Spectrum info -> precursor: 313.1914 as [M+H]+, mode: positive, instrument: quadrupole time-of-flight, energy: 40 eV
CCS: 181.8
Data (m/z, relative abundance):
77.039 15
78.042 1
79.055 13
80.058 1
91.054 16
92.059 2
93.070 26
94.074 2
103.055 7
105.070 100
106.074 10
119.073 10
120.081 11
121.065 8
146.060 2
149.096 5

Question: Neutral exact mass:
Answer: 312.1838
Question: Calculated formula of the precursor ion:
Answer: C19H25N2O2+
Question: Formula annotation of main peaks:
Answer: 105.070 C8H9+; 93.070 C7H9+; 91.054 C7H7+
Question: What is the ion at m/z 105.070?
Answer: C8H9+
Question: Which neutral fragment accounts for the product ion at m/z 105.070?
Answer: C11H16N2O2
Question: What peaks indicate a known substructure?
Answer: 91.054 = benzyl/tropylium; 77.039 = phenyl
Question: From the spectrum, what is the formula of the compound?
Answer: C19H24N2O2
Question: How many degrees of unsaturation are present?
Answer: 9
Question: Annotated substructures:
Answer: urea; benzene ring
Question: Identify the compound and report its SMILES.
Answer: CCOCc1ccc(CNC(=O)NCc2ccc(C)cc2)cc1
